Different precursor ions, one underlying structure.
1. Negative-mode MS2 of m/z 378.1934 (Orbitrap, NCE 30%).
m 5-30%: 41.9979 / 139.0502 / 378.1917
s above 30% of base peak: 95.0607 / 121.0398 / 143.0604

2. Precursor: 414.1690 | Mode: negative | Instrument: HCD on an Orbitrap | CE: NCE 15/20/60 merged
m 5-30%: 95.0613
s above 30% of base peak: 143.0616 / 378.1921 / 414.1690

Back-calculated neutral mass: 379.2007 from 378.1934 as [M-H]-; 379.1996 from 414.1690 as [M+Cl]-.
Question: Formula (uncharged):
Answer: C21H25N5O2
Question: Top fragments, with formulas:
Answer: from the [M-H]- precursor, 41.9979 CNO-
Question: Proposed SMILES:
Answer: c1c(CC(=O)NC2CC(Cn3ccnc3-c3ccccc3)CC2O)n[nH]c1C
